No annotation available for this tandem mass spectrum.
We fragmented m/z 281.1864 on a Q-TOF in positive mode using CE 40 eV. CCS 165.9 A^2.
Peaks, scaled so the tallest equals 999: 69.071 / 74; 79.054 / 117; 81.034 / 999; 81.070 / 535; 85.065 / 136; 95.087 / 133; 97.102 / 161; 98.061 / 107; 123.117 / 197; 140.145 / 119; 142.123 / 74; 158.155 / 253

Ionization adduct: [M+H]+. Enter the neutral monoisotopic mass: 280.1787. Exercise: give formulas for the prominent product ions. 158.155 C9H20NO+, 140.145 C9H18N+, 123.117 C9H15+, 97.102 C7H13+, 95.087 C7H11+, 85.065 C5H9O+, 81.070 C6H9+, 81.034 C5H5O+. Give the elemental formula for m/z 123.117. C9H15+. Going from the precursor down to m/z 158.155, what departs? C6H5NO2. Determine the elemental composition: C15H24N2O3. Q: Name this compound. 3-{[(2S,3R)-2-tert-butyloxolan-3-yl]methyl}-1-[(furan-3-yl)methyl]urea. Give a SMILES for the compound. CC(C)(C)C1OCCC1CNC(=O)NCc1ccoc1.
